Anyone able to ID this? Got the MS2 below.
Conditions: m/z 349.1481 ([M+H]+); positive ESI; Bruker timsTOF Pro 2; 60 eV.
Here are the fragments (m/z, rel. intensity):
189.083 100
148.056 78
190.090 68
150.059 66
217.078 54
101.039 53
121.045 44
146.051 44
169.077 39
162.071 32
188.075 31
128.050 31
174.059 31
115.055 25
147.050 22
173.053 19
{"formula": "C17H18F2N4O2", "smiles": "Cc1cc(C)n(-c2ccc(C(=O)N3CC(F)CC3C(N)=O)cc2F)n1"}
